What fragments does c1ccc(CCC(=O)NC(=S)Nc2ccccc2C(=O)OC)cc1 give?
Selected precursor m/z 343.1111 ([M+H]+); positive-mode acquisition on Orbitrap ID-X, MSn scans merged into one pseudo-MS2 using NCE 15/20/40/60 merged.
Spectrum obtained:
65.038 | 50 / 91.054 | 33 <C7H7+> / 92.049 | 43 <C6H6N+> / 105.070 | 35 <C8H9+> / 120.044 | 100 <C7H6NO+> / 150.091 | 22 <C9H12NO+> / 152.071 | 44 <C8H10NO2+> / 162.001 | 24 <C8H4NOS+>
